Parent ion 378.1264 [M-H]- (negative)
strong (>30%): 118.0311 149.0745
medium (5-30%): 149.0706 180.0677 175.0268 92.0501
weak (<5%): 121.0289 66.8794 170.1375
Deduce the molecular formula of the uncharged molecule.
C21H18FN3O3
Assign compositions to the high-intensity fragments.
149.0706 C8H9N2O-; 121.0289 C7H5O2-; 92.0501 C6H6N-
Does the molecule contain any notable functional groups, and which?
amide, benzene ring, pyridine, aryl fluoride
What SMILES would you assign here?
CNC(=O)c1cccc(NC(=O)c2cccnc2OCc2ccccc2F)c1
Which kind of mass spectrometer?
Bruker timsTOF Pro 2
Collision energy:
40 eV
Collision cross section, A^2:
196.4
